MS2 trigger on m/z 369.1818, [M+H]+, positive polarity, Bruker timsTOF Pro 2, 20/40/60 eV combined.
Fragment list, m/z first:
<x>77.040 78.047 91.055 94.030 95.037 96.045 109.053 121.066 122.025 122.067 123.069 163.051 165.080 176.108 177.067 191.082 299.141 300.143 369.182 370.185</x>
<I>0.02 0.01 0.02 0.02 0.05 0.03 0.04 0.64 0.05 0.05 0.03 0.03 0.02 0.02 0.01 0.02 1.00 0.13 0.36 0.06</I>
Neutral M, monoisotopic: 368.1736. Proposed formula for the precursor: C21H25N2O4+. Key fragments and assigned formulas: 299.141 C17H19N2O3+; 121.066 C8H9O+; 95.037 C5H5NO+. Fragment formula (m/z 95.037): C5H5NO+. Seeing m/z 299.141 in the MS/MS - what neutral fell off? C4H6O. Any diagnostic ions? 121.066 = methoxybenzyl, 91.055 = benzyl/tropylium, 77.040 = phenyl. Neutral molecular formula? C21H24N2O4. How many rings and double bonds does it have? 11. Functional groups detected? amide; methoxy; benzene ring; pyridine. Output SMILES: COc1ccc(CN(C(=O)c2ccnc(OC3CCOC3)c2)C2CC2)cc1.
